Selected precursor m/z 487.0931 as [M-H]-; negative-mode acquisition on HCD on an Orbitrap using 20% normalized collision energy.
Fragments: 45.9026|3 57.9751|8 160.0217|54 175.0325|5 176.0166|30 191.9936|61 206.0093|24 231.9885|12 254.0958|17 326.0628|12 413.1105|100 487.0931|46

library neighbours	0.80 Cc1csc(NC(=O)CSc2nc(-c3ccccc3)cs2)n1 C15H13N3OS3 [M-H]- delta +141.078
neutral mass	488.1011
formula	C22H24N4O3S3
smiles	CS(=O)(=O)N1CCN(c2ccccc2NC(=O)CSc2nc(-c3ccccc3)cs2)CC1
